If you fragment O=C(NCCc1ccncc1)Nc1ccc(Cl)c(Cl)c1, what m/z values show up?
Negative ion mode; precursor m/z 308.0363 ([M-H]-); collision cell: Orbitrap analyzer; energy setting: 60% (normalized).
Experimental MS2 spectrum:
41.998 96.4 <CNO->
123.996 7.6 <C6H3ClN->
138.971 4.3
141.045 3.3
159.973 100.0 <C6H4Cl2N->
